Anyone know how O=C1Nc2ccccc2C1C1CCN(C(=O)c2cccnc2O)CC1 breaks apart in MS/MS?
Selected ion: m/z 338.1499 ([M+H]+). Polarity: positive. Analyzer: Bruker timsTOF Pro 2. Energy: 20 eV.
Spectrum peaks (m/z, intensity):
122.0246	11
199.1238	12
217.1341	92
338.1515	100
